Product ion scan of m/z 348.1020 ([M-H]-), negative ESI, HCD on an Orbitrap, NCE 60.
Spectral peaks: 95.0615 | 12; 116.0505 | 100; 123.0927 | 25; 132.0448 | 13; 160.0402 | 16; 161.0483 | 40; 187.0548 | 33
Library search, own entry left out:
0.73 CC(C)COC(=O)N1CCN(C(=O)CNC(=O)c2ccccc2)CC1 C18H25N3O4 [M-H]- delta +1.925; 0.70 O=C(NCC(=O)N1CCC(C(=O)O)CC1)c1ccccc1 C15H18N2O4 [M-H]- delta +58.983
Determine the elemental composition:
C16H19N3O4S
Formula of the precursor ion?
C16H18N3O4S-
Write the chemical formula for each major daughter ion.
187.0548 C7H11N2O2S-, 161.0483 C9H7NO2-, 160.0402 C9H6NO2-, 123.0927 C7H11N2-, 116.0505 C8H6N-
Structure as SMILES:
CCn1nc(C)c(S(=O)(=O)N2CCc3cc(C(=O)O)ccc32)c1C
